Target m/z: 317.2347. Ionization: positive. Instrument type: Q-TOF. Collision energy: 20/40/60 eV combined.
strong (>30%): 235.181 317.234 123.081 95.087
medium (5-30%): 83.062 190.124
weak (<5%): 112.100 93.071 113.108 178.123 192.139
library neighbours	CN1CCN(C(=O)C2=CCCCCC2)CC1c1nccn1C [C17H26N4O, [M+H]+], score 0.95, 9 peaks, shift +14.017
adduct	[M+H]+
formula	C18H28N4O
fragments	235.181 C14H23N2O+; 190.124 C12H16NO+; 123.081 C8H11O+; 112.100 C6H12N2+; 95.087 C7H11+; 93.071 C7H9+; 83.062 C4H7N2+
groups	amide; tertiary amine; piperazine; imidazole
smiles	CCN1CCN(C(=O)C2=CCCCCC2)CC1c1nccn1C
